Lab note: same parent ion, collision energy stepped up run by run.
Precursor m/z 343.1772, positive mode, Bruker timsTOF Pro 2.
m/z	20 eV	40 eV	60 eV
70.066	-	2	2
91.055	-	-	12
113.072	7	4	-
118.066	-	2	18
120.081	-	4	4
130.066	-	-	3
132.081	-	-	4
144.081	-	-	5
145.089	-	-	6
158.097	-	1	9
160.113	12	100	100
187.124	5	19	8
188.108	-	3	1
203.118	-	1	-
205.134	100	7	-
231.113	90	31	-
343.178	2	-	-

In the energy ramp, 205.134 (C12H17N2O+) starts as the base peak and 160.113 (C11H14N+) ends as it.
- What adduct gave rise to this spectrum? [M+H]+
- Main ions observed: 231.113 C13H15N2O2+; 205.134 C12H17N2O+; 187.124 C12H15N2+; 160.113 C11H14N+; 118.066 C8H8N+; 91.055 C7H7+
- Based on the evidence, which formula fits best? C18H22N4O3
- Structural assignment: Cc1ccc(N2CCCC(NC(=O)NCc3cc(C)on3)C2=O)cc1
